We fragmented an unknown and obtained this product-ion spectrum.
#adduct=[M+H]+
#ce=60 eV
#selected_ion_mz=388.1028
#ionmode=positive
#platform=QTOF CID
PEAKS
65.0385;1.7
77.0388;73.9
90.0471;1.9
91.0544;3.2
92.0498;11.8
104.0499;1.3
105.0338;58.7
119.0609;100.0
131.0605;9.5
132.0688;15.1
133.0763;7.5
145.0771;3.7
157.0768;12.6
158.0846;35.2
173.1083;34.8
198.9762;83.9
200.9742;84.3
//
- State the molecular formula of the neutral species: C19H22BrN3O
- Substructure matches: methoxy, secondary amine, benzene ring, imidazole, aryl bromide
- Can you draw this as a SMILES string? COc1ccc(CNC(c2nc3ccccc3[nH]2)C(C)C)cc1Br
